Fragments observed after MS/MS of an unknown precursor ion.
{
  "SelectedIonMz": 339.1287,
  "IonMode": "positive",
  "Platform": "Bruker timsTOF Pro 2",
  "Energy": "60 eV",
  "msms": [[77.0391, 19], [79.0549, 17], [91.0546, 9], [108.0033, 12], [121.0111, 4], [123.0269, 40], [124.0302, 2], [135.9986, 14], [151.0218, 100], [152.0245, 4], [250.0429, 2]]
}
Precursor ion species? [M+H]+. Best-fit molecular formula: C18H18N4OS. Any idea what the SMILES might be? CCc1n[nH]c(-c2ccccc2NC(=O)c2ccccc2SC)n1. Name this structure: N-[2-(3-ethyl-1H-1,2,4-triazol-5-yl)phenyl]-2-(methylsulfanyl)benzamide.
